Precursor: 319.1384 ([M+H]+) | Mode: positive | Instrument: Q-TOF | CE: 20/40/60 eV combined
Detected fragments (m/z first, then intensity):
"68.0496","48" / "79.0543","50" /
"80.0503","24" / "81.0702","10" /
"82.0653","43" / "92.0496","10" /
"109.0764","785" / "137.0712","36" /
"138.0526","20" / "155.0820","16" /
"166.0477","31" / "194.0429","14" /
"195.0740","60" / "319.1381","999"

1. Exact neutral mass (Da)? 318.1304
2. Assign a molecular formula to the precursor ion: C13H18F3N4O2+
3. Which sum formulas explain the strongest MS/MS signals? 195.0740 C7H10F3N2O+, 166.0477 C6H7F3NO+, 137.0712 C7H9N2O+, 109.0764 C6H9N2+, 82.0653 C5H8N+, 68.0496 C4H6N+
4. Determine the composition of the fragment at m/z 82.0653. C5H8N+
5. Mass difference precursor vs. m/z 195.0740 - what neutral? C6H8N2O
6. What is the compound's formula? C13H17F3N4O2
7. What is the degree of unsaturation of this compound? 6
8. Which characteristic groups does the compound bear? amide; pyrrolidine; pyrazole; trifluoromethyl
9. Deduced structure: Cc1cc(C)n(CC(=O)N2CC(C(N)=O)C(C(F)(F)F)C2)n1
